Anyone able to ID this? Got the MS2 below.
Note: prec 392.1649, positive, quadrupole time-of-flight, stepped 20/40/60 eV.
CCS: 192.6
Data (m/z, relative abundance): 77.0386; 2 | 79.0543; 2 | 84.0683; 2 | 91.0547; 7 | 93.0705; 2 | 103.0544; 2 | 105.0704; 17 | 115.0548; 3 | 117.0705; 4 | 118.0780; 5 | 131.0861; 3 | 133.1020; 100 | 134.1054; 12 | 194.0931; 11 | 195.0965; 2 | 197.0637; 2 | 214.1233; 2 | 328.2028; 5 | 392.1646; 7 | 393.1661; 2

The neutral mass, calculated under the [M+H]+ assumption, is 392.1649 - 1.0073 = 391.1576 Da.
Of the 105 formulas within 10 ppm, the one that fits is C19H25N3O4S (+2.7 ppm, RDBE 9).
MS2 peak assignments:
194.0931 C9H12N3O2+, loss of C10H14O2S
133.1020 C10H13+, loss of C9H13N3O4S
118.0780 C9H10+, loss of C10H16N3O4S
117.0705 C9H9+, loss of C10H17N3O4S
115.0548 C9H7+, loss of C10H19N3O4S
Output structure Cc1cc(C(=O)N2CCN(S(=O)(=O)c3c(C)c(C)cc(C)c3C)CC2)on1, formula C19H25N3O4S.
